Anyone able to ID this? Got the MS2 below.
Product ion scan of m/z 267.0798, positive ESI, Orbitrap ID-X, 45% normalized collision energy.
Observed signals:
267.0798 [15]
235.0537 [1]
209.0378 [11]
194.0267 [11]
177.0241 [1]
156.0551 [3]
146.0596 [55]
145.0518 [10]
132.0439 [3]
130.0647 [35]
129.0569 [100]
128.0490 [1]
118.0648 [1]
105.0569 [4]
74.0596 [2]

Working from [M+H]+: M = 267.0798 - 1.0073 = 266.0725 Da.
Formula: C12H14N2O3S, 0.0 ppm, RDBE 7 (one of 15 candidates at 5 ppm).
Major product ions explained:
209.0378 C9H9N2O2S+, loss of C3H6O
194.0267 C9H8NO2S+, loss of C3H7NO
130.0647 C9H8N+, loss of C3H7NO3S
129.0569 C9H7N+, loss of C3H8NO3S
Pieces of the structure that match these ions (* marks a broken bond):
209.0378 *NS(=O)(=O)c1cccc2cnccc12
194.0267 *S(=O)(=O)c1cccc2cnccc12
130.0647 *c1cccc2cnccc12
129.0569 *c1cccc2cnccc12
Output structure C(COC)NS(=O)(=O)c1cccc2cnccc12, formula C12H14N2O3S.
